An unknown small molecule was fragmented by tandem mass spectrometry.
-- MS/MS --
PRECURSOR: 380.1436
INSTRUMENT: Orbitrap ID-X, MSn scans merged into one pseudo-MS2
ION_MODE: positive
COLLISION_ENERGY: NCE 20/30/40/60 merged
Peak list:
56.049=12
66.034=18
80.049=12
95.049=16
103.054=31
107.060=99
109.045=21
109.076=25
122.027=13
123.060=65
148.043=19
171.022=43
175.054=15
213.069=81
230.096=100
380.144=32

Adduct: [M+H]+
Formula: C18H22FN3O3S
Smiles: C(CC(=O)N1CCCS(=O)(=O)CC1c1cnn(C)c1)c1ccccc1F
Name: 4-[3-(2-fluorophenyl)propanoyl]-3-(1-methyl-1H-pyrazol-4-yl)-1lambda6,4-thiazepane-1,1-dione
